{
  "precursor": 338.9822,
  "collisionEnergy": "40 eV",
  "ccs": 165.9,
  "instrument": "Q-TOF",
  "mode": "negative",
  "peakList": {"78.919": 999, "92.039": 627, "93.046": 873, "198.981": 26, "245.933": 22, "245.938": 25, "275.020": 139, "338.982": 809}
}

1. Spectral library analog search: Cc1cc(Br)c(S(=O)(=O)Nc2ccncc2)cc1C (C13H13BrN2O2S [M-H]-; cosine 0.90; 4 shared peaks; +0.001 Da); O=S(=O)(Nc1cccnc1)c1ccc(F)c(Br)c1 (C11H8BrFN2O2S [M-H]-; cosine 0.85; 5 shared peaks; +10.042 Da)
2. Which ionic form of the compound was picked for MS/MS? [M-H]-
3. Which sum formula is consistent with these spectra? C13H13BrN2O2S
4. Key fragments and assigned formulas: 93.046 C5H5N2-, 92.039 C5H4N2-, 78.919 Br-
5. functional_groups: sulfonamide, benzene ring, pyridine, aryl bromide
6. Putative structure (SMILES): Cc1cc(S(=O)(=O)Nc2ccncc2)c(C)cc1Br
